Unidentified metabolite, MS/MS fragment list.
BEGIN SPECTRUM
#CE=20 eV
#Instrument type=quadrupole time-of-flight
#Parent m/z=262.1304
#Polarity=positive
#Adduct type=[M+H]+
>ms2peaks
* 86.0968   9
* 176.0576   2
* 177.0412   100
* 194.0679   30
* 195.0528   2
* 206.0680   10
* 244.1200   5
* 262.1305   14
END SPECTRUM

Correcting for [M+H]+, the parent compound comes out at 262.1304 - 1.0073 = 261.1231 Da.
For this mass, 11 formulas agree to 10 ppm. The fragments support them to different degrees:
C12H15N5O2 +2.1 ppm, 99%
C12H23NOS2 +3.9 ppm, 99%
C10H20N3O3P -4.2 ppm, 99%
C11H19NO6 +7.2 ppm, 99%
Candidates C12H15N5O2 and C11H19NO6 share identical fragment coverage; final call C12H15N5O2 (+2.1 ppm, RDBE 8).
Diagnostic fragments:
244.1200 C12H14N5O+, loss of water (H2O)
206.0680 C8H8N5O2+, loss of C4H8
194.0679 C7H8N5O2+, loss of C5H8
177.0412 C7H5N4O2+, loss of C5H11N
86.0968 C5H12N+, loss of C7H4N4O2
The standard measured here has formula C12H15N5O2 and structure c1(C(=O)NC2CC2(C)C)n[nH]c2c(=O)n(C)cnc12.
